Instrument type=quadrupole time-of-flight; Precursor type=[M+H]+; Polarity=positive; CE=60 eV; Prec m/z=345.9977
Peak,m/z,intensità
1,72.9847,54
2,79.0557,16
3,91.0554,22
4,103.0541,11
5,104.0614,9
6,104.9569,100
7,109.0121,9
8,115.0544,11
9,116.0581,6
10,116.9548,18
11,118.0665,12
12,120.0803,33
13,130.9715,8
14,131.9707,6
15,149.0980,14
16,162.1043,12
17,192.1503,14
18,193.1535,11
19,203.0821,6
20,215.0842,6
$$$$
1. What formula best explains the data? C13H12ClNO4S2
2. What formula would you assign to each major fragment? 120.0803 C8H10N+, 116.9548 C4H2ClS+, 91.0554 C7H7+
3. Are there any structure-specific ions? 120.0803 = phenylalanine immonium, 91.0554 = benzyl/tropylium
4. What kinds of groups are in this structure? carboxylic acid; sulfonamide; benzene ring; thiophene; aryl chloride
5. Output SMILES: Clc1ccc(S(=O)(=O)NC(Cc2ccccc2)C(=O)O)s1
